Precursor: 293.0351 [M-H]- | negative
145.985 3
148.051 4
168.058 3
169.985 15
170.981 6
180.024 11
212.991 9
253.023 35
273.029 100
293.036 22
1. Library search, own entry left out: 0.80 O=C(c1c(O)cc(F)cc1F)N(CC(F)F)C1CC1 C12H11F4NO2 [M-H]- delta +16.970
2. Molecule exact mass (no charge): 294.0421
3. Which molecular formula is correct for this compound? C9H12F2N4OS2
4. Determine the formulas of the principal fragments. 273.029 C9H10FN4OS2-; 253.023 C9H9N4OS2-; 212.991 C6H5N4OS2-; 180.024 C7H6N3OS-; 170.981 C4H3N4S2-
5. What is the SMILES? CSc1nsc(NC(=O)N(CC(F)F)C2CC2)n1
6. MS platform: Bruker timsTOF Pro 2
7. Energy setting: 20 eV
8. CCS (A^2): 162.6
